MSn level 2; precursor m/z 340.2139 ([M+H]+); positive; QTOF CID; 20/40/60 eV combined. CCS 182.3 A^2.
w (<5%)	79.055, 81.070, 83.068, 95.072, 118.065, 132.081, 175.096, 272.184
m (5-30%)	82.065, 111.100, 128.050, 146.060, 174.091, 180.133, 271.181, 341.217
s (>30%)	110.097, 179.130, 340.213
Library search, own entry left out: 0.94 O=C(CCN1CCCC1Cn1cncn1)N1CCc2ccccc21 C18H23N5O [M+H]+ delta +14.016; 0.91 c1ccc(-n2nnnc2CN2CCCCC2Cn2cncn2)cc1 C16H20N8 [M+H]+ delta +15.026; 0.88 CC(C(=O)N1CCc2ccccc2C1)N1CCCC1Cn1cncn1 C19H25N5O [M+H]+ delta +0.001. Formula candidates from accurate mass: C11H27ClFN9 (+1.3 ppm), C19H25N5O (+2.1 ppm), C13H27F2N5O3 (-4.6 ppm), C18H29NO5 (+6.0 ppm), C17H35Cl2NO (-8.7 ppm); 21 CHNOPSFCl formulas within 10 ppm. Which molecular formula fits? C19H25N5O. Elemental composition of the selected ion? C19H26N5O+. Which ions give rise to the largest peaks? 179.130 C9H15N4+, 110.097 C7H12N+, 82.065 C5H8N+. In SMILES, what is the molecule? O=C(CCN1CCCCC1Cn1cncn1)N1CCc2ccccc21.
